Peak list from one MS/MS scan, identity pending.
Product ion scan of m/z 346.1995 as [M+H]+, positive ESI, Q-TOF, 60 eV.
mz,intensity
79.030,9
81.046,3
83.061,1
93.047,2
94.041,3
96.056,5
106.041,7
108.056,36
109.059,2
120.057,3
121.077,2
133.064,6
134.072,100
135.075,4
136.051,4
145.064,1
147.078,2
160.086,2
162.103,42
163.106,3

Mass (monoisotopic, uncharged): 345.1913
What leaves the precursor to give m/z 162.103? C7H12N4O2
What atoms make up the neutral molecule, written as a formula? C16H23N7O2
Detected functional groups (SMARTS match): methoxy; aniline nitrogen; urea; piperidine; pyrazole; pyrimidine
Enter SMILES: COCCn1cc(NC(=O)NC2CCCN(c3ncccn3)C2)cn1
Molecule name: 3-[1-(2-methoxyethyl)-1H-pyrazol-4-yl]-1-[1-(pyrimidin-2-yl)piperidin-3-yl]urea
